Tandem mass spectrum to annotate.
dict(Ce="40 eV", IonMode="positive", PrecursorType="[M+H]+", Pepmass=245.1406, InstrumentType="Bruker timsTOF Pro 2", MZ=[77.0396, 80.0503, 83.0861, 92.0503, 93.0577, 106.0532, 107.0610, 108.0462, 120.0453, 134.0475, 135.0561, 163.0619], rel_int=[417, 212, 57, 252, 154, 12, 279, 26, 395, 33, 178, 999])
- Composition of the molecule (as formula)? C13H16N4O
- Identify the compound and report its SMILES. O=c1n(CC2CCCC2)nnn1-c1ccccc1
